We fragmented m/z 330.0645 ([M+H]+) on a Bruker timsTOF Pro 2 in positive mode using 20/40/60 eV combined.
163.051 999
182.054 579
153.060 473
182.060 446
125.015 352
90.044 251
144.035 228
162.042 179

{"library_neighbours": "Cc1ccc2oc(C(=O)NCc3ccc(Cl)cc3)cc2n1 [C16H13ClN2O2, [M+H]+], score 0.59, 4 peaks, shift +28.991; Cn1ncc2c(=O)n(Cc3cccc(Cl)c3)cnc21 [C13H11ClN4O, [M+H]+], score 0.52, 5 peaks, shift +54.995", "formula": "C16H12ClN3O3", "diagnostic_ions": "125.015 = chlorobenzyl", "smiles": "O=C(NCc1cccc(Cl)c1)c1ccc2[nH]c(=O)c(=O)[nH]c2c1", "name": "N-[(3-chlorophenyl)methyl]-2,3-dioxo-1,2,3,4-tetrahydroquinoxaline-6-carboxamide"}
